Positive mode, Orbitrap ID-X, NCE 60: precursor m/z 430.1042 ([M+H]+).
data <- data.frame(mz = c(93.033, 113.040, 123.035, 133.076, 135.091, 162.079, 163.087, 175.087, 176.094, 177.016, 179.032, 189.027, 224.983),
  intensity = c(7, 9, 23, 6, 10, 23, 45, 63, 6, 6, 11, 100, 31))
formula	C18H18F3N3O4S
smiles	Cc1nn(CCNS(=O)(=O)c2ccc(OC(F)(F)F)cc2)c(C)c1-c1ccco1
